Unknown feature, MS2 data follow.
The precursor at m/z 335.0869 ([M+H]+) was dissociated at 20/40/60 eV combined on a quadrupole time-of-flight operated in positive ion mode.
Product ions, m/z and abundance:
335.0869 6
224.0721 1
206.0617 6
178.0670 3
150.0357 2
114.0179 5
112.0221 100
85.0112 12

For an [M+H]+ ion, the uncharged species has mass 335.0869 - 1.0073 = 334.0796 Da.
Elemental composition C16H15FN2O3S (+2.6 ppm, RDBE 10), picked from 99 formulas within 10 ppm.
Annotated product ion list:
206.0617 C11H9FNO2+, loss of C5H7NOS
178.0670 C10H9FNO+, loss of C6H7NO2S
112.0221 C5H6NS+, loss of C11H10FNO3
Rough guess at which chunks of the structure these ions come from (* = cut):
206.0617 *C(=O)c1cc(N2CCCC2=O)ccc1F
178.0670 *c1cc(N2CCCC2=O)ccc1F
112.0221 *Cc1scnc1C
ID: Cc1ncsc1COC(=O)c1cc(N2CCCC2=O)ccc1F  FORMULA: C16H15FN2O3S
